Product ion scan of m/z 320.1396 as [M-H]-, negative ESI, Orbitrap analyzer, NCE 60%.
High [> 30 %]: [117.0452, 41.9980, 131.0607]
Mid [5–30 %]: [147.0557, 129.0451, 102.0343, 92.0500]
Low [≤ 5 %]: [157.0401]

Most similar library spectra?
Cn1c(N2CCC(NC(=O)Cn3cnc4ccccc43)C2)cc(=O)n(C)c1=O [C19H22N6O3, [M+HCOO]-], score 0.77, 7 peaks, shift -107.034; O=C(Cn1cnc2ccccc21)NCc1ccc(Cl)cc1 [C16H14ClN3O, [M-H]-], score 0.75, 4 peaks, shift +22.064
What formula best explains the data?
C19H19N3O2
Major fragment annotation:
157.0401 C9H5N2O-; 131.0607 C8H7N2-; 129.0451 C8H5N2-; 117.0452 C7H5N2-; 102.0343 C7H4N-; 41.9980 CNO-
Informative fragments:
41.9980 = cyanate
Ring/double-bond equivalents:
12
What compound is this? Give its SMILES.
O=C(Cn1cnc2ccccc21)NCC1Cc2ccccc2CO1
